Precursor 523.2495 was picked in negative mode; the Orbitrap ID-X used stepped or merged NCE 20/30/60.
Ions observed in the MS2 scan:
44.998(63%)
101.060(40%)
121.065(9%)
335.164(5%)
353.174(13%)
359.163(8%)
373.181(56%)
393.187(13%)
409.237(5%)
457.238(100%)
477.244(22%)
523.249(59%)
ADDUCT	[M+HCOO]-
CANDIDATE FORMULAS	C14H37F2N10O2PS (-3.0 ppm), C27H35N4O2P (+3.2 ppm), C24H41Cl2FN2O2 (-3.4 ppm), C27H36F2O5 (-3.7 ppm), C19H38ClF3N4O4 (-4.3 ppm); 87 CHNOPSFCl formulas within 5 ppm
FORMULA	C27H36F2O5
FRAGMENTS	477.244 C27H35F2O5-, 457.238 C27H34FO5-, 353.174 C22H25O4-, 335.164 C22H23O3-, 121.065 C8H9O-, 101.060 C5H9O2-, 44.998 CHO2-
NAME	diflucortolone valerate
SMILES	CCCCC(=O)OCC(=O)C1C(C)CC2C3CC(F)C4=CC(=O)C=CC4(C)C3(F)C(O)CC21C
